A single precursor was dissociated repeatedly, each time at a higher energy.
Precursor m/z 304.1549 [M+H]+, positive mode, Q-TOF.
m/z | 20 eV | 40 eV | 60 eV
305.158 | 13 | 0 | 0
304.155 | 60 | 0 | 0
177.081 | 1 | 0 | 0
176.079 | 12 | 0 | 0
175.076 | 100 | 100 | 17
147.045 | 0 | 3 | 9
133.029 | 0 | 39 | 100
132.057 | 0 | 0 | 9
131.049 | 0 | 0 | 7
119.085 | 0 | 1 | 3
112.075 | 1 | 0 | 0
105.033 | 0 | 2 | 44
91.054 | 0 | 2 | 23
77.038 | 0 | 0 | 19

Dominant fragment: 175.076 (C11H11O2+) at low energy, 133.029 (C8H5O2+) at high energy.
{"fragments": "175.076 C11H11O2+; 133.029 C8H5O2+; 105.033 C7H5O+; 91.054 C7H7+; 77.038 C6H5+", "formula": "C17H21NO4", "smiles": "CC1(C)COc2c(C(=O)N3CCC(C(=O)O)CC3)cccc21"}
